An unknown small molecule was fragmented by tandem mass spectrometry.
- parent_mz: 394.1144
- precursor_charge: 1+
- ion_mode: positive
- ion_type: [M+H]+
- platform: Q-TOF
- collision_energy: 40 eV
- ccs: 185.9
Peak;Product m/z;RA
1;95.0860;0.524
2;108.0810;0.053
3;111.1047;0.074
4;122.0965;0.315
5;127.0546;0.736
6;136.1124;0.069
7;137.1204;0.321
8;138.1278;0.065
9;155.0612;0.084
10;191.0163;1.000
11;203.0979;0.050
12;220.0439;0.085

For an [M+H]+ ion, the uncharged species has mass 394.1144 - 1.0073 = 393.1071 Da.
Entry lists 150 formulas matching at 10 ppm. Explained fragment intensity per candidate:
C17H17F2N5O2S +0.1 ppm, 100%
C19H23NO4S2 +0.7 ppm, 100%
C18H21FN3O2PS -1.2 ppm, 100%
C15H19F3N3O4P +1.5 ppm, 100%
Parsimony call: C19H23NO4S2 (+0.7 ppm, RDBE 9) beats C17H17F2N5O2S, which covers the fragments equally but needs more heteroatom kinds.
Main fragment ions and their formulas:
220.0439 C11H10NO2S+, loss of C8H14O2S
191.0163 C10H7O2S+, loss of C9H17NO2S
137.1204 C9H15N+, loss of C10H9O4S2
127.0546 C10H7+, loss of C9H17NO4S2
122.0965 C8H12N+, loss of C11H12O4S2
111.1047 C7H13N+, loss of C12H11O4S2
95.0860 C7H11+, loss of C12H13NO4S2
Formula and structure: C19H23NO4S2; O=S(=O)(c1ccc2ccccc2c1)N1CCS(=O)(=O)C2(CCCCC2)C1
